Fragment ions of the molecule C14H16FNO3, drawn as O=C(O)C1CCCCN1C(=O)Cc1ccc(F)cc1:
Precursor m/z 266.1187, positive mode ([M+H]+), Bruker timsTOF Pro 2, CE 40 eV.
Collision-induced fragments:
83.030 Th, 5; 84.081 Th, 100; 109.045 Th, 96; 130.087 Th, 18
CCS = 158.0
